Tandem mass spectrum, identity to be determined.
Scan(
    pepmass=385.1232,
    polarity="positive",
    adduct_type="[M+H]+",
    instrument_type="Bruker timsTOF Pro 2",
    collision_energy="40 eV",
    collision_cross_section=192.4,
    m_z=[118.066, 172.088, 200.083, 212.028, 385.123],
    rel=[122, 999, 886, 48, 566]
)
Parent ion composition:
C20H19ClFN4O+
Formula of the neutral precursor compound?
C20H18ClFN4O
Q: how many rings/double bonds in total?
13
What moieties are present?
amide, benzene ring, aryl fluoride, aryl chloride
Please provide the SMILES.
Cn1c(CC(=O)N2CCCc3c(Cl)ccc(F)c32)nnc1-c1ccccc1
